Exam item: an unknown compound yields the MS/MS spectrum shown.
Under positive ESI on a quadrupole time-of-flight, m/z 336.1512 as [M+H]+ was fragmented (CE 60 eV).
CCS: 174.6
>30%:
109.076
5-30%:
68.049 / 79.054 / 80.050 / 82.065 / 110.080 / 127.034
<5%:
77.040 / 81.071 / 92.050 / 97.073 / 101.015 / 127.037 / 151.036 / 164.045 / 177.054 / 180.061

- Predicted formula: C17H19F2N3O2
- Structure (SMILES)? C1C(O)CN(C(=O)Cn2nc(C)cc2C)C1c1ccc(F)c(F)c1
- Which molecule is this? 1-[2-(3,4-difluorophenyl)-4-hydroxypyrrolidin-1-yl]-2-(3,5-dimethyl-1H-pyrazol-1-yl)ethan-1-one
